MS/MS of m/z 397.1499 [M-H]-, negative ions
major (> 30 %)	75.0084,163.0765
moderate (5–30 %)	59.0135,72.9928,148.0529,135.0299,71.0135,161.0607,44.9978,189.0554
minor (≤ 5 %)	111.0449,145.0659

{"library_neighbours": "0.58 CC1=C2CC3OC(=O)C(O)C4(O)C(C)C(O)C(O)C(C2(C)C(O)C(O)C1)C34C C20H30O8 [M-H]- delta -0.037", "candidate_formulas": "C19H26O9 (-1.3 ppm), C24H22N4S (+1.7 ppm), C13H22ClF3N8O (+3.7 ppm), C12H23F5N4O5 (-4.2 ppm), C16H18F4N8 (-4.7 ppm); 65 CHNOPSFCl formulas within 5 ppm", "formula": "C19H26O9", "precursor_ion": "C19H25O9-", "diagnostic_ions": "59.0135 = acetate or sugar cross-ring ion", "smiles": "C=C(COC(=O)C(O)C(O)CO)C12OC1C1(C)C(=CC2=O)C(O)C(O)CC1C", "instrument": "Orbitrap ID-X", "collision_energy": "NCE 60%"}
